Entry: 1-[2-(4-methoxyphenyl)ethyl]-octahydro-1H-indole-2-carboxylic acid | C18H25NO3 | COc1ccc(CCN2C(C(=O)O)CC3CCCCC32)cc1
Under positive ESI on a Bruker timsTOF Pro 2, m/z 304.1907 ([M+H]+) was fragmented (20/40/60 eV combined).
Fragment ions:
TALL [> 30 %]	135.081, 304.191
MEDIUM [5–30 %]	77.039, 79.055, 103.055, 105.070, 120.058
SHORT [≤ 5 %]	91.055, 258.186
CCS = 170.4
